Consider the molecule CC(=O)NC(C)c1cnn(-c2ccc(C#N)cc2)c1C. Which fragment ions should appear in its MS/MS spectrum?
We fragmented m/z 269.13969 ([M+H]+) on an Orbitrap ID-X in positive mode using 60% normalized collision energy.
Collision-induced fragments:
[
44.04935 0.183
120.04412 0.285
129.04441 0.069
130.03971 0.350
142.05233 0.121
143.06008 1.000
155.06002 0.079
168.06807 0.268
169.07588 0.102
183.09151 0.117
194.07111 0.111
210.10247 0.249
]
